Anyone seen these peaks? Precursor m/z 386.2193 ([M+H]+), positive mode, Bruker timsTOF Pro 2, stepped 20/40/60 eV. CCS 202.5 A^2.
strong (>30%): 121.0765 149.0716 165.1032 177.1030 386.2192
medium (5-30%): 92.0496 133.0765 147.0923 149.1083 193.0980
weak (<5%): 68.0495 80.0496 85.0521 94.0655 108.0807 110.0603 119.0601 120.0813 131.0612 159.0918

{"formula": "C20H27N5O3", "smiles": "CC1Cc2c(nn(C)c2C(=O)NCc2cccnc2N2CCOCC2)C(C)O1"}
